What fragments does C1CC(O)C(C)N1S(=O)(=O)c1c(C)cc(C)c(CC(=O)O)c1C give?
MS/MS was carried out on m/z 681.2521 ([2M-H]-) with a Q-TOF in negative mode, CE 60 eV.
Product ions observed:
164.0387,0.09 C5H10NO3S-
197.0641,0.24 C10H13O2S-
212.0757,0.13 C10H14NO2S-
250.0920,0.07 C13H16NO2S-
268.1017,1.00 C13H18NO3S-
296.1332,0.85 C15H22NO3S-
